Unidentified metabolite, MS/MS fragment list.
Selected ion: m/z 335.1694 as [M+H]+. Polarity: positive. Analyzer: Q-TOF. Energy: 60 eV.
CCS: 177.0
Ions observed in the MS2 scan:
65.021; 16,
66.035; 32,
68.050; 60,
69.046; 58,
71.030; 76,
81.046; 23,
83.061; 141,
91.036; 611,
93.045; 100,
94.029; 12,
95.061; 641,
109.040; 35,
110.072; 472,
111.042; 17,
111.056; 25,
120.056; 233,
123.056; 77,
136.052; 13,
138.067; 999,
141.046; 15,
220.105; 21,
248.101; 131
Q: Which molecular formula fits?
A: C14H21F3N4O2
Q: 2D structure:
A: Cn1cc(CN2CCC(O)C2)c(C(=O)NC(C)(C)C(F)(F)F)n1
